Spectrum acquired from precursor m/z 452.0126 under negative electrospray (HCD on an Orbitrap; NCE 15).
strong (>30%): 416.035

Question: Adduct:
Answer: [M+Cl]-
Question: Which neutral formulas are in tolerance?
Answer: C17H18F2NO3PS2 (-0.4 ppm), C16H14F3N3O3S2 (+0.8 ppm), C12H13FN7O5PS (+2.7 ppm); 134 CHNOPSFCl formulas within 5 ppm
Question: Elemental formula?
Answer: C16H14F3N3O3S2
Question: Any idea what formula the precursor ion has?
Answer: C16H14ClF3N3O3S2-
Question: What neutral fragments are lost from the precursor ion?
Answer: ClH (hydrogen chloride) to 416.035
Question: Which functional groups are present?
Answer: sulfonamide, benzene ring, thiophene, pyrazole, trifluoromethyl
Question: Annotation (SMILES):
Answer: Cn1nc(-c2cccs2)cc1CNS(=O)(=O)c1ccc(OC(F)(F)F)cc1
